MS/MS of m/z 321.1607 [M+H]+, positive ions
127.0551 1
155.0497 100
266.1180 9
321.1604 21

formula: C20H20N2O2
fragments: 266.1180 C17H16NO2+; 155.0497 C11H7O+
groups: amide; benzene ring; piperidine; alkyne
smiles: C#CCNC(=O)C1CCN(C(=O)c2cccc3ccccc23)CC1
instrument: Bruker timsTOF Pro 2
collision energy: 20 eV
ccs: 176.0
